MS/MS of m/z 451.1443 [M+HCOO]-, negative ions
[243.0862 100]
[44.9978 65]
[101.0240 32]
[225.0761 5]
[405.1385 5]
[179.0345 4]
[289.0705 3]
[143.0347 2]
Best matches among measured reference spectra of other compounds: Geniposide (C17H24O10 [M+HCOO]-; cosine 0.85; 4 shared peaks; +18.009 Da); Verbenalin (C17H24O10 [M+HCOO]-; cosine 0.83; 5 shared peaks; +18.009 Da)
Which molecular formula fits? C17H26O11
Which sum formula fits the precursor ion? C18H27O13-
Annotate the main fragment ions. 243.0862 C11H15O6-; 101.0240 C4H5O3-; 44.9978 CHO2-
Equivalents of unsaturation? 5
Give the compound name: Shanzhiside methyl ester
Predicted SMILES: COC(=O)C1=COC(OC2OC(CO)C(O)C(O)C2O)C2C1C(O)CC2(C)O
Name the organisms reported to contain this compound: Barleria lupulina, Lamium amplexicaule, among others
Which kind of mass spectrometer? Orbitrap ID-X
CE: NCE 30%
